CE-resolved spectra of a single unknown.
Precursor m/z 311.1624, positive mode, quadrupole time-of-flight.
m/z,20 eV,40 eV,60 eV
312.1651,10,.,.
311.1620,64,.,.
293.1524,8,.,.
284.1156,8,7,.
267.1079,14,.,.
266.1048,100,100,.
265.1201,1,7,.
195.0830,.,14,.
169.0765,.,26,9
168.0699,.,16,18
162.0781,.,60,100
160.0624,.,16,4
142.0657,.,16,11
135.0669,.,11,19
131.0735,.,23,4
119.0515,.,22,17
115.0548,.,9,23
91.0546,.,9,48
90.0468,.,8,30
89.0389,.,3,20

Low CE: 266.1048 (C14H12N5O+) most intense. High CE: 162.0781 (C7H8N5+) most intense.
{"adduct": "[M+H]+", "fragments": "266.1048 C14H12N5O+; 162.0781 C7H8N5+; 160.0624 C7H6N5+; 142.0657 C10H8N+; 135.0669 C6H7N4+; 131.0735 C9H9N+; 119.0515 C8H7O+; 91.0546 C7H7+", "formula": "C16H18N6O", "smiles": "CCNC(=O)c1cccc(CNc2ccc3nc(C)nn3n2)c1", "name": "N-ethyl-3-[({2-methyl-[1,2,4]triazolo[1,5-b]pyridazin-6-yl}amino)methyl]benzamide"}
